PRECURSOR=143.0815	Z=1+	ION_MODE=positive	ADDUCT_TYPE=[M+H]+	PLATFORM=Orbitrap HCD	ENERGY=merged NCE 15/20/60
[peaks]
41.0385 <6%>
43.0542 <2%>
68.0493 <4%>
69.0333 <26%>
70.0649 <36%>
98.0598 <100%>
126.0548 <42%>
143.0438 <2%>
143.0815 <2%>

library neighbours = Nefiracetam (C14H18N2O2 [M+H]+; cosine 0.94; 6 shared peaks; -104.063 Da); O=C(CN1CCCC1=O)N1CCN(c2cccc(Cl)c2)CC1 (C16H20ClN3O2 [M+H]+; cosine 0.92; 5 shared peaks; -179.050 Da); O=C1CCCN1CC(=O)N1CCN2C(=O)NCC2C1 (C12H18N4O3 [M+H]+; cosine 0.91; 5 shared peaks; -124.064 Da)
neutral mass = 142.0742
formula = C6H10N2O2
fragments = 126.0548 C6H8NO2+, 98.0598 C5H8NO+, 70.0649 C4H8N+, 69.0333 C4H5O+, 68.0493 C4H6N+, 41.0385 C3H5+
neutral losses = H3N (ammonia) to 126.0548, CH3NO (formamide (or NH3 + CO)) to 98.0598
rdbe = 3
smiles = NC(=O)CN1CCCC1=O
name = piracetam
